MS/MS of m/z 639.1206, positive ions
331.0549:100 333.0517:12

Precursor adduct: [2M+Na]+. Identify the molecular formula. C14H16N2O2S2. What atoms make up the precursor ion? C28H32N4NaO4S4+. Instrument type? Bruker timsTOF Pro 2. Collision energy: 20 eV. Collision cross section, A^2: 246.2.
